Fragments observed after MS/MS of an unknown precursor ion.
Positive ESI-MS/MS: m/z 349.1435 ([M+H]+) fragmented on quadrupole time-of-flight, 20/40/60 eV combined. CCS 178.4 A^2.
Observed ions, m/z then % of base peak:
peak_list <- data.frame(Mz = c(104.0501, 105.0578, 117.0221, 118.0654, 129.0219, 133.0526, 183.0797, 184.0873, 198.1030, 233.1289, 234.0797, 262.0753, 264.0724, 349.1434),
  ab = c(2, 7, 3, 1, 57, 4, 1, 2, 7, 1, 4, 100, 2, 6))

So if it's [M+H]+, the molecule itself is 349.1435 - 1.0073 = 348.1362 Da.
Even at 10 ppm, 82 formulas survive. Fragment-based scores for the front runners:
C15H20N6O2S -1.8 ppm, 97%
C14H24N2O6S +2.1 ppm, 97%
C17H21ClN4O2 +2.6 ppm, 99%
C16H21N4O3P +3.1 ppm, 99%
C15H17FN6O3 +4.6 ppm, 99%
Same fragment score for C17H21ClN4O2 and C16H21N4O3P; reported formula C17H21ClN4O2 (error +2.6 ppm, RDBE 9).
With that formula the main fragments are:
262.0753 C13H13ClN3O+, loss of morpholine (C4H9NO)
234.0797 C12H13ClN3+, loss of C5H9NO2
198.1030 C12H12N3+, loss of C5H10ClNO2
129.0219 C5H6ClN2+, loss of C12H16N2O2
105.0578 C7H7N+, loss of C10H15ClN3O2
Structural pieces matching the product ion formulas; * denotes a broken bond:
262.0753 *C(=O)c1ccc(C)c(NCc2c(Cl)cnn2C)c1
234.0797 *c1ccc(C)c(NCc2c(Cl)cnn2C)c1
198.1030 *c1ccc(C)c(NCc2c(*)cnn2C)c1
129.0219 *Cc1c(Cl)cnn1C
We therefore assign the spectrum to Cc1ccc(C(=O)N2CCOCC2)cc1NCc1c(Cl)cnn1C, a compound of formula C17H21ClN4O2.
